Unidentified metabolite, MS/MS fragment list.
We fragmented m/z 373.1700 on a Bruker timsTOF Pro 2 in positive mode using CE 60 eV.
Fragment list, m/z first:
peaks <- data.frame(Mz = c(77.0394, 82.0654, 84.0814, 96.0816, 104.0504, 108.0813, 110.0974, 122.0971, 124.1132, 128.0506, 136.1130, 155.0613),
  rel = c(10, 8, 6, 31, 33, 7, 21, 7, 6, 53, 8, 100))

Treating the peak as [M+H]+ leaves a neutral of 373.1700 - 1.0073 = 372.1627 Da.
82 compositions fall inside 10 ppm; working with C19H24N4O2S (+2.0 ppm; RDBE 10).
The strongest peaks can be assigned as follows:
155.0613 C10H7N2+, loss of C9H18N2O2S
136.1130 C9H14N+, loss of C10H11N3O2S
122.0971 C8H12N+, loss of C11H13N3O2S
110.0974 C7H12N+, loss of C12H13N3O2S
96.0816 C6H10N+, loss of C13H15N3O2S
82.0654 C5H8N+, loss of C14H17N3O2S
77.0394 C6H5+, loss of C13H20N4O2S; phenyl
The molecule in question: 5-{decahydro-1H-pyrido[3,2-c]azepine-1-sulfonyl}-2-phenylpyrimidine (C19H24N4O2S), SMILES O=S(=O)(c1cnc(-c2ccccc2)nc1)N1CCCC2CNCCCC21.
Why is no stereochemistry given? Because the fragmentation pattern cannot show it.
